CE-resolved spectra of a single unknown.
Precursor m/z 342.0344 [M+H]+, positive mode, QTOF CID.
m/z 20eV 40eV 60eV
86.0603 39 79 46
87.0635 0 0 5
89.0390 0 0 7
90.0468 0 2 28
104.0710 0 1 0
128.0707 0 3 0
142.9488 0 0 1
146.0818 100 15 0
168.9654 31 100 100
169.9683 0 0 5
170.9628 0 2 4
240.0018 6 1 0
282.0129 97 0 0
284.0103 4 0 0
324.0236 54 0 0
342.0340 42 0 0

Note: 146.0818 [C6H12NO3+] is the top peak at low CE, replaced by 168.9654 [C7H6Br+] once the energy is high.
Q: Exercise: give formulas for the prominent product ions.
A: 324.0236 C14H15BrNO3+, 282.0129 C12H13BrNO2+, 168.9654 C7H6Br+, 146.0818 C6H12NO3+, 90.0468 C7H6+, 86.0603 C4H8NO+
Q: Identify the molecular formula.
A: C14H16BrNO4
Q: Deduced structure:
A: O=C(O)CC1COCCN1C(=O)Cc1ccc(Br)cc1
